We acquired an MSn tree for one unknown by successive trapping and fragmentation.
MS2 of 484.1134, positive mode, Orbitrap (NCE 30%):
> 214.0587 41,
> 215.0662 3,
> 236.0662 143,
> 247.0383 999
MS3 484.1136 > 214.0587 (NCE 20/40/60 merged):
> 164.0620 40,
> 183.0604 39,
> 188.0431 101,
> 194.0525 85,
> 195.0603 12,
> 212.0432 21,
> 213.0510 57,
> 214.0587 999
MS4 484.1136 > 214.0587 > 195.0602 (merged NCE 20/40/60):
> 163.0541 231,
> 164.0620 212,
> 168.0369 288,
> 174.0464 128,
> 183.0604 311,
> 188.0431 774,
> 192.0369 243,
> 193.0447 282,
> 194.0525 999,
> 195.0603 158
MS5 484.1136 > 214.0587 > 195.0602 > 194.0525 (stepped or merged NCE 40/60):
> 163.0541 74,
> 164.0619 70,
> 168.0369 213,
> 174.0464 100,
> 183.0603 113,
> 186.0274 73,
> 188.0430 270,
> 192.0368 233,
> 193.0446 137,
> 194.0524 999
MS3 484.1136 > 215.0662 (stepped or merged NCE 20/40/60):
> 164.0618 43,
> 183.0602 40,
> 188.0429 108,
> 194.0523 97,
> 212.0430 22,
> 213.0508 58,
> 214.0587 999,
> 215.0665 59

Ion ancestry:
C24H20F2N3O4S+ -(C10H12N3O4S)-> C14H8F2+ -(F)-> C14H8F+ -(H)-> C14H7F+
ADDUCT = [M+H]+
FORMULA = C24H19F2N3O4S
SMILES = O=C1c2c(O)c(=O)ccn2N(C2c3ccccc3SCc3c2ccc(F)c3F)C2COCCN12
NAME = Baloxavir
